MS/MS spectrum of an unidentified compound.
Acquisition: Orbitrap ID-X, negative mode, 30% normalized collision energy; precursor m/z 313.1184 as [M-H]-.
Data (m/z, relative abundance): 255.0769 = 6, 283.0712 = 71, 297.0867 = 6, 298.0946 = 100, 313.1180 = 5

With [M-H]- as the ion type, we get M = 313.1184 + 1.0073 = 314.1257.
Searched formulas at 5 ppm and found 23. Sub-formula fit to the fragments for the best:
C9H22N4O6S -1.0 ppm, 100%
C17H18N2O4 -3.1 ppm, 100%
C8H20FN6O4P -3.5 ppm, 100%
Coverage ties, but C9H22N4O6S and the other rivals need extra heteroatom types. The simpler C17H18N2O4 is right (-3.1 ppm; RDBE 10).
Breaking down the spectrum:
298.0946 C16H14N2O4-, loss of a methyl radical (CH3)
297.0867 C16H13N2O4-, loss of CH4
283.0712 C15H11N2O4-, loss of C2H6
255.0769 C14H11N2O3-, loss of C3H6O
Structural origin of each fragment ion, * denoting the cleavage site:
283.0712 *c1c(C(=O)OC)ncc2[nH]c3cc(OC)c(OC)cc3c12
What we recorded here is DMCM, with formula C17H18N2O4 and SMILES CCc1c(C(=O)OC)ncc2[nH]c3cc(OC)c(OC)cc3c12.
Superclass/class: Pyridoindoles
